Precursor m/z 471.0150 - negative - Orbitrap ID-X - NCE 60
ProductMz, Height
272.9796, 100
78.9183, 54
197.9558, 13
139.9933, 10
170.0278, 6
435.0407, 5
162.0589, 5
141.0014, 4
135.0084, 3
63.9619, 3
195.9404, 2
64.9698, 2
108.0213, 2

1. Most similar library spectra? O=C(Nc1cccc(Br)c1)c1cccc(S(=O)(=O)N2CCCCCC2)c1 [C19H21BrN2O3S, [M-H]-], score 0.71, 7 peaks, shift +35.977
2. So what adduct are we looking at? [M+Cl]-
3. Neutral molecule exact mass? 436.0456
4. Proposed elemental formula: C19H21BrN2O3S
5. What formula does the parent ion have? C19H21BrClN2O3S-
6. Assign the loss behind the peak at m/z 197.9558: C12H16ClNO2S
7. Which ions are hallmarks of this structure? 78.9183 = bromide
8. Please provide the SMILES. CN(C1CCCC1)S(=O)(=O)c1ccc(C(=O)Nc2cccc(Br)c2)cc1
